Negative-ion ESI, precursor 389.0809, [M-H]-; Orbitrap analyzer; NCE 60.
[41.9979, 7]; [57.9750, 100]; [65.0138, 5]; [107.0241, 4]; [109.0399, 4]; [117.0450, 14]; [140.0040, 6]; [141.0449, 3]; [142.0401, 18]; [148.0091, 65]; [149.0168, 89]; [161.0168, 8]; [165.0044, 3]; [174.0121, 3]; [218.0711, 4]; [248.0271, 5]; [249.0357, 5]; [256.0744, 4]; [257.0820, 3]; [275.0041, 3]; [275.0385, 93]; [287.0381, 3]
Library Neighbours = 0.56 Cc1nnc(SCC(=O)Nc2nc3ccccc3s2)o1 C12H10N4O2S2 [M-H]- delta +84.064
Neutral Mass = 390.0899
Formula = C19H14N6O2S
Fragments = 149.0168 C7H5N2S-; 148.0091 C7H4N2S-; 117.0450 C7H5N2-
Groups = ester; benzene ring; imidazole; pyrimidine
Smiles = CCOC(=O)c1nnn2c1nc(Sc1nc3ccccc3[nH]1)c1ccccc12
Name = ethyl 5-(1H-benzimidazol-2-ylsulfanyl)[1,2,3]triazolo[1,5-a]quinazoline-3-carboxylate
